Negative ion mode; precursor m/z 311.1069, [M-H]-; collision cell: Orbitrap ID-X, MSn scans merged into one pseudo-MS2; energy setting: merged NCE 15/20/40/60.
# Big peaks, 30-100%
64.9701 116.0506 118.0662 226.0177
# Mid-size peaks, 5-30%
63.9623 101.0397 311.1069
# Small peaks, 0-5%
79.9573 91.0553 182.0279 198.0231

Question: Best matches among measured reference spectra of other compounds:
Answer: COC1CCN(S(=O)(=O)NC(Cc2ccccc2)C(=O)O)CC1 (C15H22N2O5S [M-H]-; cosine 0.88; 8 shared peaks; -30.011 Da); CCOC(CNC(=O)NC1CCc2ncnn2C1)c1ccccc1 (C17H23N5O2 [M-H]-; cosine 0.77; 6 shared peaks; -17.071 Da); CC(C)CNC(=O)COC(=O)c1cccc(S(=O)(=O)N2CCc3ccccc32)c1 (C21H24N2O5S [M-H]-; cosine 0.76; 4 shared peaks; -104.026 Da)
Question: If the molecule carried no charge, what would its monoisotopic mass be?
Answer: 312.1144
Question: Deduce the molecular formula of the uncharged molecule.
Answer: C14H20N2O4S
Question: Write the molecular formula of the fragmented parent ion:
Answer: C14H19N2O4S-
Question: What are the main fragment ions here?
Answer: 226.0177 C9H8NO4S-, 118.0662 C8H8N-, 116.0506 C8H6N-, 101.0397 C8H5-, 91.0553 C7H7-, 79.9573 O3S-, 64.9701 HO2S-, 63.9623 O2S-
Question: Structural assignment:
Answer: CC1CCCN1S(=O)(=O)NC(Cc1ccccc1)C(=O)O
Question: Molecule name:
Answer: (2R)-2-{[(2-methylpyrrolidin-1-yl)sulfonyl]amino}-3-phenylpropanoic acid
